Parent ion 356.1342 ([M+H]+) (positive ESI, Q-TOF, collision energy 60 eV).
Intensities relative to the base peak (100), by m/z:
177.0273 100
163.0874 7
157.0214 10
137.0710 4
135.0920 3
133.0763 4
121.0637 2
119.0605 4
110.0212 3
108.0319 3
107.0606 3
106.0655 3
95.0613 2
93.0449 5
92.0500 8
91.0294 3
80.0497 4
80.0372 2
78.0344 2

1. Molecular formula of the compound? C15H16F3N5O2
2. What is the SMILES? O=C(Nc1ccc(N2CCOCC2)cn1)c1cnn(CC(F)(F)F)c1
